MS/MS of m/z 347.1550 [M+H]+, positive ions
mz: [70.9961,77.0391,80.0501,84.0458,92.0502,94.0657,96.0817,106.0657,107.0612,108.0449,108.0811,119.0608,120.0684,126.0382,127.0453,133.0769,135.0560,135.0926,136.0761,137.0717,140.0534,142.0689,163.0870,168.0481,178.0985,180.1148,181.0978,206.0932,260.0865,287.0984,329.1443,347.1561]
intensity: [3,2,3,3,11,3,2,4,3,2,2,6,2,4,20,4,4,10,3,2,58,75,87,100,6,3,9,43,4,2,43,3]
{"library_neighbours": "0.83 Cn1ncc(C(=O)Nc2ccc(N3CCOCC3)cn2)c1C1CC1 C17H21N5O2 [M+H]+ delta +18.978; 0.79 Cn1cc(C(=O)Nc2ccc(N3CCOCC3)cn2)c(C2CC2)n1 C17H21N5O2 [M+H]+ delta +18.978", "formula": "C17H22N4O2S", "groups": "amide, pyridine, morpholine, thiazole", "smiles": "Cc1nc(C(C)C)sc1C(=O)Nc1ccc(N2CCOCC2)cn1", "instrument": "Bruker timsTOF Pro 2", "collision_energy": "40 eV"}
